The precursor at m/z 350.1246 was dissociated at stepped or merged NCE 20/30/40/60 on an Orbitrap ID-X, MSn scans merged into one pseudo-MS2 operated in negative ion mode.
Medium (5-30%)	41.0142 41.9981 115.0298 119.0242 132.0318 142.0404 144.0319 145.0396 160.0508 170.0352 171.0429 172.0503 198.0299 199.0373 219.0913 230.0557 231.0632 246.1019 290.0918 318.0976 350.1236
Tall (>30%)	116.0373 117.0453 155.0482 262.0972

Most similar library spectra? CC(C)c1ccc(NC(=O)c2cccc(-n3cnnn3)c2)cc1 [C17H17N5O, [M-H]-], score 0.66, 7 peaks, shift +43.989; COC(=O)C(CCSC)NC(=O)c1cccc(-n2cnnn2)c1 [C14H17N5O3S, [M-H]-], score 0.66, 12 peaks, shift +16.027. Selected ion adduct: [M-H]-. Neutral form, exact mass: 351.1331. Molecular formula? C18H17N5O3. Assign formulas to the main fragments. 318.0976 C17H12N5O2-; 41.9981 CNO-. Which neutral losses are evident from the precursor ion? CH4O (methanol) to 318.0976. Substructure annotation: ester, amide, methoxy, benzene ring. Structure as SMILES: n1cn(-c2cccc(C(=O)NC(Cc3ccccc3)C(=O)OC)c2)nn1.
